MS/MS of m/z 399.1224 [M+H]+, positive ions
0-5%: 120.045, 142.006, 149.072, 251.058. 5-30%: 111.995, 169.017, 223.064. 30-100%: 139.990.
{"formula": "C20H19ClN4O3", "groups": "amide, methoxy, benzene ring, pyridine, piperidine, aryl chloride", "smiles": "COc1ccccc1-c1noc(C2CCN(C(=O)c3cncc(Cl)c3)CC2)n1", "instrument": "Bruker timsTOF Pro 2", "collision_energy": "40 eV", "ccs": "186.2"}
